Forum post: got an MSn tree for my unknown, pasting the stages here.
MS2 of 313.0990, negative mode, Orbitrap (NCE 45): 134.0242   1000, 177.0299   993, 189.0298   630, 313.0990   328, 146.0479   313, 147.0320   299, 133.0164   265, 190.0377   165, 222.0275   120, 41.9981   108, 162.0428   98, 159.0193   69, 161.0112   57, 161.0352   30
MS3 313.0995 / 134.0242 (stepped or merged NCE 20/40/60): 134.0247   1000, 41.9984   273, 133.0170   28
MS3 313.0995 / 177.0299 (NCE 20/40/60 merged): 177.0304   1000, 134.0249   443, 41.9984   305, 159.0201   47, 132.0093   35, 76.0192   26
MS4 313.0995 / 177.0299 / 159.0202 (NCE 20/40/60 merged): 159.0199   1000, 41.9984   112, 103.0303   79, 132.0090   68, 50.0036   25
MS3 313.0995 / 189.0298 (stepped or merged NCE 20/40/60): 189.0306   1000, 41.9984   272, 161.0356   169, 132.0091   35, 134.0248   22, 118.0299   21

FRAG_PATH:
C17H14FN2O3-, minus C10H10FNO gives C7H4NO2-
C17H14FN2O3-, minus C9H9F gives C8H5N2O3-, minus H2O gives C8H3N2O2-
C17H14FN2O3-, minus C8H9F gives C9H5N2O3-
Which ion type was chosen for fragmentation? [M-H]-. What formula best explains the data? C17H15FN2O3. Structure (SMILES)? CC(CNC(=O)c1cccc2[nH]c(=O)oc12)c1cccc(F)c1.
